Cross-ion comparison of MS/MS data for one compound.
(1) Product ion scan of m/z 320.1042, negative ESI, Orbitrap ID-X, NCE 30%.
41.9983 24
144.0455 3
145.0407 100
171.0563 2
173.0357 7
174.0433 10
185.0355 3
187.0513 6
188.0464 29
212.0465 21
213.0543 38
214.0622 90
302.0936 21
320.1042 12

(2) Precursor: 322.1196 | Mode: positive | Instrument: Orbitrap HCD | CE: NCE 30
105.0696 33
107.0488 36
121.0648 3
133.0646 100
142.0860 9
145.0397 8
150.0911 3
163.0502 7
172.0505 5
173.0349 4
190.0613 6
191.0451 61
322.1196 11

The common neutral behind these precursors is 321.1115 from 320.1042 as [M-H]-; 321.1123 from 322.1196 as [M+H]+.
{"formula": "C18H15N3O3", "fragments": "from the [M-H]- precursor, 214.0622 C11H8N3O2-, 213.0543 C11H7N3O2-, 188.0464 C9H6N3O2-, 145.0407 C8H5N2O-, 41.9983 CNO-", "smiles": "O=C(NC1COc2ccccc2C1)c1n[nH]c(=O)c2ccccc12", "name": "N-(3,4-dihydro-2H-1-benzopyran-3-yl)-4-oxo-3,4-dihydrophthalazine-1-carboxamide"}
